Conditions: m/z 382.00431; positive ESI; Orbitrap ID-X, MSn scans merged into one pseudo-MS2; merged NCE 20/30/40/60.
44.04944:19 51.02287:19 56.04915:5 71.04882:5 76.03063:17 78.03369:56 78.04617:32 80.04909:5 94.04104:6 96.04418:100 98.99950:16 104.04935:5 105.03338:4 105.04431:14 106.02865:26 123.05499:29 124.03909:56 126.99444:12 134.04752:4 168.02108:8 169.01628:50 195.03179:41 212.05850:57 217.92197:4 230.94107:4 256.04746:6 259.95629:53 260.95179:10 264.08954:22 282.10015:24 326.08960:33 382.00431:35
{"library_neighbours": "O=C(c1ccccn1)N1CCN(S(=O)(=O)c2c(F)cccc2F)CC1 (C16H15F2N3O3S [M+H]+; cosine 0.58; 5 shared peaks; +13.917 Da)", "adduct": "[M+H]+", "formula": "C14H12IN3O2", "smiles": "COc1ccc(C=NNC(=O)c2ccccn2)cc1I", "name": "N-[(E)-(3-iodo-4-methoxyphenyl)methylideneamino]pyridine-2-carboxamide"}
